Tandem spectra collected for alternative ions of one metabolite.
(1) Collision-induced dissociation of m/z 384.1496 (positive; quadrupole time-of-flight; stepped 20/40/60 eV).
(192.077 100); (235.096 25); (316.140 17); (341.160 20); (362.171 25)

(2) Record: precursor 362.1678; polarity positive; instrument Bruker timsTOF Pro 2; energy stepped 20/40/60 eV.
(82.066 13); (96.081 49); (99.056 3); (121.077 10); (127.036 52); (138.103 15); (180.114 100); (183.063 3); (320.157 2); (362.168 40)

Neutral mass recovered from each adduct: 361.1604 from 384.1496 as [M+Na]+; 361.1605 from 362.1678 as [M+H]+.
What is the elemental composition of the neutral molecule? C19H21F2N3O2. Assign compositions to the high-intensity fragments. from the [M+H]+ precursor, 127.036 C7H5F2+, 96.081 C6H10N+, 82.066 C5H8N+. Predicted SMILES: Cc1nnc(C23CCC2CCN3C(=O)CCCc2c(F)cccc2F)o1.
